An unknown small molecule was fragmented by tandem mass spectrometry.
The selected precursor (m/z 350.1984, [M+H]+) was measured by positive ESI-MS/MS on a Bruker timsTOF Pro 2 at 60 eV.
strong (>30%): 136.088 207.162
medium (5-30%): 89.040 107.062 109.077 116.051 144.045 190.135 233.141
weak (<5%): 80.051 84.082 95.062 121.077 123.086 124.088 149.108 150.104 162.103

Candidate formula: C20H23N5O. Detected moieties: amide, aniline nitrogen, benzene ring, indole, piperidine, pyrimidine. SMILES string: Cc1cc(N2CCC(NC(=O)c3cc4ccccc4[nH]3)CC2)nc(C)n1. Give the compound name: N-[1-(2,6-dimethylpyrimidin-4-yl)piperidin-4-yl]-1H-indole-2-carboxamide.
